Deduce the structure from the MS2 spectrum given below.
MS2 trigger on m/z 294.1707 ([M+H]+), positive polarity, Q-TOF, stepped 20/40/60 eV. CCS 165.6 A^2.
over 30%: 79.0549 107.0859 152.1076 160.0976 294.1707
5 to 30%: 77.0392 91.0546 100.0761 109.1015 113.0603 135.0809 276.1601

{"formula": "C16H23NO4", "smiles": "O=C(O)CC1(NC(=O)C2CC3C=CC2CC3)CCOCC1", "name": "rac-2-{4-[(1R,2R,4R)-bicyclo[2.2.2]oct-5-ene-2-amido]oxan-4-yl}acetic acid"}
